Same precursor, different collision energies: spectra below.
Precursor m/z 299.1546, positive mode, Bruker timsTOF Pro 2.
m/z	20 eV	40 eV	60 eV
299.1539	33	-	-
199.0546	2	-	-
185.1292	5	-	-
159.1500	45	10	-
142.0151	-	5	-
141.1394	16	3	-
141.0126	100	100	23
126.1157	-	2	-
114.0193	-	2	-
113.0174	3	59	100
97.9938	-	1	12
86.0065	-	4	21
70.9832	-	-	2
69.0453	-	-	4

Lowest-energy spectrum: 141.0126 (C5H5N2OS+) on top. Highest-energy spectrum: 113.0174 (C4H5N2S+) on top.
- In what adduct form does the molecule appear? [M+H]+
- What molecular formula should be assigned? C13H22N4O2S
- Can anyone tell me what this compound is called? 1-{3-methyl-4-[2-(methylamino)-1,3-thiazole-5-carbonyl]piperazin-1-yl}propan-2-ol
- Molecular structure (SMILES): CNc1ncc(C(=O)N2CCN(CC(C)O)CC2C)s1
